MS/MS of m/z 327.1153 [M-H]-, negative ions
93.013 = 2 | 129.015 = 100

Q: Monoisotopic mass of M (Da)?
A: 328.1235
Q: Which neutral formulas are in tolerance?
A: C18H17FN2O3 (+0.8 ppm), C15H18F2N2O4 (-2.7 ppm), C8H18F2N8O2S (-4.8 ppm); 59 CHNOPSFCl formulas within 10 ppm
Q: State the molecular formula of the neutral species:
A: C15H18F2N2O4
Q: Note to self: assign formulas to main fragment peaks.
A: 129.015 C6H3F2O-
Q: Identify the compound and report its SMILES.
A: C1CN(CC(=O)O)CCN1C(=O)C(C)Oc1cccc(F)c1F
Q: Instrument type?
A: Bruker timsTOF Pro 2
Q: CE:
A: 40 eV
Q: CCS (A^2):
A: 185.1
